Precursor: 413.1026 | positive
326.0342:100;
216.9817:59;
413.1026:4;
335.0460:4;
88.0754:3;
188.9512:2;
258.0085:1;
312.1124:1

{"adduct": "[M+H]+", "formula": "C19H22Cl2N2O4", "fragments": "335.0460 C17H15Cl2NO2+, 326.0342 C15H14Cl2NO3+, 216.9817 C9H7Cl2O2+", "neutral_losses": "C4H9NO (morpholine) to 326.0342", "rdbe": "9", "groups": "amide, tertiary amine, benzene ring, morpholine, furan, aryl chloride", "smiles": "CCOc1c(Cl)cc(C(=O)NCC(c2ccco2)N2CCOCC2)cc1Cl", "instrument": "Orbitrap ID-X", "collision_energy": "NCE 20"}
